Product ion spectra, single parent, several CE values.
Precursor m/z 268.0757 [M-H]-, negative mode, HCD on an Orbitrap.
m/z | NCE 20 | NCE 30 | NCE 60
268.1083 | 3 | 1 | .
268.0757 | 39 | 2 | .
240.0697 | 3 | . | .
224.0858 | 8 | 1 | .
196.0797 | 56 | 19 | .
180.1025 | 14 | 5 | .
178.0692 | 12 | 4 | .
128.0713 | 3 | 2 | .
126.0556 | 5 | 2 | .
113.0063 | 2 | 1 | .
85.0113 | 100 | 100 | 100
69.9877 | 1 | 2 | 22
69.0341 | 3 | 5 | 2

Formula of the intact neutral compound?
C11H15N3O3S
Suggested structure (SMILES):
CCc1nnsc1C(=O)N1CCCC(C(=O)O)C1
